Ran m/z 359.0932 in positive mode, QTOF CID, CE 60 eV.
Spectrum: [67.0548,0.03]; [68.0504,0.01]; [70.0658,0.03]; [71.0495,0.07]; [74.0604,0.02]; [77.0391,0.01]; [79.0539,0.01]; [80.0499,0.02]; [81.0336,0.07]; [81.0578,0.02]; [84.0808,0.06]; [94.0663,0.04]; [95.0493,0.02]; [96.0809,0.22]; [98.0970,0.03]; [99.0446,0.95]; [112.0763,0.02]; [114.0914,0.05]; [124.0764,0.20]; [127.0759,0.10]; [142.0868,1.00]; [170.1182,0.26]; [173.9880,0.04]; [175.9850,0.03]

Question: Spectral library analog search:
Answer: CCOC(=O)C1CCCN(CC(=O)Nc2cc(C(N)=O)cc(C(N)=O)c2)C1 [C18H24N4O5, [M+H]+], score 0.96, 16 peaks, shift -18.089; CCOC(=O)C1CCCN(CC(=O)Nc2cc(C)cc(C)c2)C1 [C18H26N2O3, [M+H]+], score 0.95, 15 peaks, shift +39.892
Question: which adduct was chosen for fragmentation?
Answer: [M+H]+
Question: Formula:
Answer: C16H20Cl2N2O3
Question: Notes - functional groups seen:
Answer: ester; amide; tertiary amine; benzene ring; piperidine; aryl chloride
Question: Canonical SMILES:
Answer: CCOC(=O)C1CCCN(CC(=O)Nc2cc(Cl)ccc2Cl)C1
